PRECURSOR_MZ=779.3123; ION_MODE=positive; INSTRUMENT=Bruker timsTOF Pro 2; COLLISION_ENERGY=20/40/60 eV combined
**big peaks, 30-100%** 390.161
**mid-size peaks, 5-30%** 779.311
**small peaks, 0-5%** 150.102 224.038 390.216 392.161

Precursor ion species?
[2M+H]+
exact_mass_neutral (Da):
389.1522
Precursor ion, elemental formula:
C36H47N10O6S2+
Composition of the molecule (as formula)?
C18H23N5O3S
What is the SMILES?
O=C(NCc1nnc2n1CCCCC2)c1cccc(N2CCCS2(=O)=O)c1
